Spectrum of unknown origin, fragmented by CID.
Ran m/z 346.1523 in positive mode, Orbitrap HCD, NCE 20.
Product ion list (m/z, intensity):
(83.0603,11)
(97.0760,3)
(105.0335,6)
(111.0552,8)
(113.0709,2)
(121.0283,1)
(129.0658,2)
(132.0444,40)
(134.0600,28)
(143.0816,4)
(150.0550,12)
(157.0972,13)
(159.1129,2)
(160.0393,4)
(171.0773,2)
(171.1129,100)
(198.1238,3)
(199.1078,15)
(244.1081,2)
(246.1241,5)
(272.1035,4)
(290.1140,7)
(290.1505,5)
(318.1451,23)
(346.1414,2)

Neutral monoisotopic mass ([M+H]+): 346.1523 - 1.0073 = 345.1450 Da
5 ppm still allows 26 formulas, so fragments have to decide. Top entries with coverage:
C13H20FN5O5 +0.5 ppm, 97%
C14H24N3O5P -1.0 ppm, 84%
C11H22F3N5O2S +1.1 ppm, 69%
C15H24ClN3O4 -1.5 ppm, 71%
C16H19N5O4 +3.8 ppm, 100%
Most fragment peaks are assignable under C16H19N5O4, so it is kept (+3.8 ppm, RDBE 10).
MS2 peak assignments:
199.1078 C9H15N2O3+, loss of C7H5N3O
171.1129 C8H15N2O2+, loss of C8H5N3O2
157.0972 C7H13N2O2+, loss of C9H7N3O2
143.0816 C6H11N2O2+, loss of C10H9N3O2
111.0552 C5H7N2O+, loss of C11H13N3O3
83.0603 C4H7N2+, loss of C12H13N3O4
Each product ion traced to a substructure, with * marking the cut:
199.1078 *CC(=O)N1CCN(C(=O)OCC)CC1
157.0972 *N1CCN(C(=O)OCC)CC1
143.0816 *COC(=O)N1CCN(*)CC1
83.0603 *N1CCN(*)CC1
This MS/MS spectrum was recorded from CCOC(=O)N1CCN(C(=O)Cn2nnc3ccccc3c2=O)CC1, which has the formula C16H19N5O4.
